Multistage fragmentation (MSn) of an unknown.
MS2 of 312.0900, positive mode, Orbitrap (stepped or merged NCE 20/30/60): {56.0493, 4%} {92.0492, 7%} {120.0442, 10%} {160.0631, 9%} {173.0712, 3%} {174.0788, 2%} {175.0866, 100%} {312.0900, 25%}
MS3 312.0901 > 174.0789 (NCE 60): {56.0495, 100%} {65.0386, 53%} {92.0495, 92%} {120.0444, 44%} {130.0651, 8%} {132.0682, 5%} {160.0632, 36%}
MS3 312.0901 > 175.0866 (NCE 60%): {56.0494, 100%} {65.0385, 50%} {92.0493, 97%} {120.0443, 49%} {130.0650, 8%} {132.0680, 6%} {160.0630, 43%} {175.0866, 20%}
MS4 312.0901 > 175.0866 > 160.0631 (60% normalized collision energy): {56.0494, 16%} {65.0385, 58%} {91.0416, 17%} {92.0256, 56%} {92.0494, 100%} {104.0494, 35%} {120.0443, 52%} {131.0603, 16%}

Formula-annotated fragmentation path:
C17H15ClN3O+ -(C7H4ClN)-> C10H11N2O+ -(CH3)-> C9H8N2O+
Ion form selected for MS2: [M+H]+. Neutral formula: C17H14ClN3O. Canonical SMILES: CCc1nc2ccccc2c(=O)n1N=Cc1ccc(Cl)cc1.
